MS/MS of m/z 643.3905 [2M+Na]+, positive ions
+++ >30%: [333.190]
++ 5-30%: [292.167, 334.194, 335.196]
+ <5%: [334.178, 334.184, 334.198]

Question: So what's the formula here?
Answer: C15H26N4O3
Question: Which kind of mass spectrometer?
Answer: Bruker timsTOF Pro 2
Question: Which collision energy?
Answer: 40 eV
Question: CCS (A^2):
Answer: 249.6
